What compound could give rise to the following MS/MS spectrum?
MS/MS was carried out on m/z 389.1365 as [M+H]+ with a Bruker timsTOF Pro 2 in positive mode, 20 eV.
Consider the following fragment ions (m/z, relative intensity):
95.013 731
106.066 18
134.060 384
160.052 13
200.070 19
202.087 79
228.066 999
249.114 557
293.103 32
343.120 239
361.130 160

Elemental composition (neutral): C20H16N6O3
Proposed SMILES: Cc1ccc(C(=O)Nc2cccc(-n3cnnn3)c2)cc1NC(=O)c1ccco1
